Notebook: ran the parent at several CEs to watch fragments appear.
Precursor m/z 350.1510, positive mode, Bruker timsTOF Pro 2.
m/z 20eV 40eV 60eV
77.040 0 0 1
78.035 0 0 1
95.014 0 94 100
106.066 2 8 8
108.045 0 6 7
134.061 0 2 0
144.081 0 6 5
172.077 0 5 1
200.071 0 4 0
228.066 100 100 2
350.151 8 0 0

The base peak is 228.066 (C13H10NO3+) when the collision energy is low and 95.014 (C5H3O2+) when it is high.
Question: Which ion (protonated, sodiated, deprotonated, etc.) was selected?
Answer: [M+H]+
Question: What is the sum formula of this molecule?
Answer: C20H19N3O3
Question: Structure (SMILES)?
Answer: CC(NC(=O)c1ccccc1N(C)C(=O)c1ccco1)c1cccnc1
